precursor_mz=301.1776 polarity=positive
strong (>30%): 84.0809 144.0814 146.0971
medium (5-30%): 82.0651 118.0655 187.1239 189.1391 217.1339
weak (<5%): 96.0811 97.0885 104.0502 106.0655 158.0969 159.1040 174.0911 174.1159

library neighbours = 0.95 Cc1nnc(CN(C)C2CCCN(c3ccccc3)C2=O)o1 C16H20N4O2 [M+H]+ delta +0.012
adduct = [M+H]+
candidate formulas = C7H22ClFN10 (+0.6 ppm), C15H20N6O (+1.5 ppm), C13H25N4O2P (-4.0 ppm), C8H25N6O4P (+9.4 ppm); 22 CHNOPSFCl formulas within 10 ppm
formula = C15H20N6O
fragments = 189.1391 C12H17N2+; 187.1239 C12H15N2+; 146.0971 C10H12N+; 144.0814 C10H10N+; 84.0809 C5H10N+
diagnostic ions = 84.0809 = tetrahydropyridinium (piperidine type)
smiles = Cn1nnnc1CN(C)C1CCCN(c2ccccc2)C1=O
name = 3-{methyl[(1-methyl-1H-1,2,3,4-tetrazol-5-yl)methyl]amino}-1-phenylpiperidin-2-one
instrument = Bruker timsTOF Pro 2
collision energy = 40 eV
ccs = 169.7
